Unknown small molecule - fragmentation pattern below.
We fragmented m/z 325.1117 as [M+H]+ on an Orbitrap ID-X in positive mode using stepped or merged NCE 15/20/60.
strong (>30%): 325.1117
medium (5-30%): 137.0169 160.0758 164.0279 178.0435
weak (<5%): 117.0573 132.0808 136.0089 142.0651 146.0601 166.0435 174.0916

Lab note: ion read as [M+H]+, so M = 325.1117 - 1.0073 = 324.1044 Da.
Filtering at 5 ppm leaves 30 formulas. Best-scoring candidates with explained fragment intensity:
C17H16N4OS -0.2 ppm, 100%
C14H14F2N4O3 +3.2 ppm, 89%
C14H17FN4O2S -3.7 ppm, 100%
C12H16F4N4S +3.8 ppm, 59%
C10H13FN10S +4.6 ppm, 61%
Tie-break: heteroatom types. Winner C17H16N4OS (-0.2 ppm, RDBE 12); runner-up C14H17FN4O2S needs more element kinds.
Diagnostic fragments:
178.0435 C8H8N3S+, loss of C9H9NO
164.0279 C7H6N3S+, loss of C10H11NO
160.0758 C10H10NO+, loss of C7H7N3S
137.0169 C6H5N2S+, loss of C11H12N2O
Rough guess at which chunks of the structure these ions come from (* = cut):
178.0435 *CN(C*)c1nc2cnccc2s1
137.0169 *c1nc2cnccc2s1
Structure: O=c1cccc2n1CC1CC2CN(c2nc3cnccc3s2)C1 (C17H16N4OS).
